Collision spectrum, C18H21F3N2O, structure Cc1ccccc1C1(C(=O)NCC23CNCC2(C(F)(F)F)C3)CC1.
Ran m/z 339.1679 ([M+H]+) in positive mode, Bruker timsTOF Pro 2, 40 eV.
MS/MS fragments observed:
dominant [30-100%] at m/z 131.0862.
intermediate [5-30%] at m/z 91.0554 116.0628 129.0706 164.0689 [C7H9F3N+].
minor [0-5%] at m/z 115.0550.
